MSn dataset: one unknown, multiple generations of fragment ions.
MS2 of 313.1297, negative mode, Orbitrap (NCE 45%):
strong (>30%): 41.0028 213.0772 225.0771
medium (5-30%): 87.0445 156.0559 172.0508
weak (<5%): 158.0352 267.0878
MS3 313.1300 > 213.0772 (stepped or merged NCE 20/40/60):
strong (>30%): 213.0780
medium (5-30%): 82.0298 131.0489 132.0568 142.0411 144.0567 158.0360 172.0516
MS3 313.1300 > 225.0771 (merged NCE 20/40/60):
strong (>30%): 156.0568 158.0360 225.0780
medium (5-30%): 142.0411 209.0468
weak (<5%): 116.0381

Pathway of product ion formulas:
C16H17N4O3- -(C5H8O2)-> C11H9N4O-
C16H17N4O3- -(C4H8O2)-> C12H9N4O-
Question: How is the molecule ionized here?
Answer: [M-H]-
Question: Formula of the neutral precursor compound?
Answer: C16H18N4O3
Question: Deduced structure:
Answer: c1cccc2[nH]c(-n3[nH]c(C)c(CCC(=O)OCC)c3=O)nc12
